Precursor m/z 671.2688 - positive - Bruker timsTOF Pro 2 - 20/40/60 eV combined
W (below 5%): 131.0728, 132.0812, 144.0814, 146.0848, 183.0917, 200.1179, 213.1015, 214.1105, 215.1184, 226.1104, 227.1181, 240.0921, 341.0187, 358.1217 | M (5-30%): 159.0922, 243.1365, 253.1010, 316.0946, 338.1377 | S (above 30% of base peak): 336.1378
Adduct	[2M+H]+
Neutral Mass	335.1304
Formula	C16H21N3O3S
Precursor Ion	C32H43N6O6S2+
Smiles	CCS(=O)(=O)N1CCc2c(cccc2NCc2cc(C)on2)C1
Name	2-(ethanesulfonyl)-N-[(5-methyl-1,2-oxazol-3-yl)methyl]-1,2,3,4-tetrahydroisoquinolin-5-amine
